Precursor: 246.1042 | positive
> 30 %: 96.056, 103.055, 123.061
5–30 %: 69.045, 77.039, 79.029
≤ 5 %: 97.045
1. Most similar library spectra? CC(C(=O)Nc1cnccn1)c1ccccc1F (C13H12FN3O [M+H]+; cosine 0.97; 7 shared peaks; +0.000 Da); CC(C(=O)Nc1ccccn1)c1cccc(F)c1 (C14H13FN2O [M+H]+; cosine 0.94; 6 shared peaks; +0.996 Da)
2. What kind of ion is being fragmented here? [M+H]+
3. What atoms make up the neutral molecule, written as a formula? C13H12FN3O
4. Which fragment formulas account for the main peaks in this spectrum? 123.061 C8H8F+, 103.055 C8H7+, 96.056 C4H6N3+
5. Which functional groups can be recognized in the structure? amide; benzene ring; aryl fluoride
6. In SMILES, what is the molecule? CC(C(=O)Nc1cnccn1)c1cccc(F)c1
7. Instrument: Bruker timsTOF Pro 2
8. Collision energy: 40 eV
9. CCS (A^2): 160.8
